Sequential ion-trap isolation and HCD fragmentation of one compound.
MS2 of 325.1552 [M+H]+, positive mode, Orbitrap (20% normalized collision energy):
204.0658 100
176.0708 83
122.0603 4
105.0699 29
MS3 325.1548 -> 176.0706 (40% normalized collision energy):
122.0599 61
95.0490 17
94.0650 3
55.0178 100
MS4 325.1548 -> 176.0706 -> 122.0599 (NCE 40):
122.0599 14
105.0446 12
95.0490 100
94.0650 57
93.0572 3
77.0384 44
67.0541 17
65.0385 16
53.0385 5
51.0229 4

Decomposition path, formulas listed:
C19H21N2O3+ -(C9H11NO)-> C10H10NO2+ -(C3H2O)-> C7H8NO+
formula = C19H20N2O3
smiles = CC(NC(=O)CN1C(=O)CCOc2ccccc21)c1ccccc1
